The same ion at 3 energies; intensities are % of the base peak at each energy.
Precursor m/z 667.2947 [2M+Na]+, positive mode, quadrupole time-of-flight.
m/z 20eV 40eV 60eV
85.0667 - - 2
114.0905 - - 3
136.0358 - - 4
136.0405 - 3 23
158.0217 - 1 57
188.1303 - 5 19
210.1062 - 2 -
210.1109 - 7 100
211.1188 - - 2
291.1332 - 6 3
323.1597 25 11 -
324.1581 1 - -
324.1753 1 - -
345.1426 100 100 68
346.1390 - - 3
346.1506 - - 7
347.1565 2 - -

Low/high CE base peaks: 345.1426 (C16H22N2NaO5+) / 210.1109 (C9H17NNaO3+).
Q: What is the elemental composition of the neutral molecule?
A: C16H22N2O5
Q: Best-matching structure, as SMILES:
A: COC(=O)CCN(CC1CCCO1)C(=O)c1ccc(C)[nH]c1=O
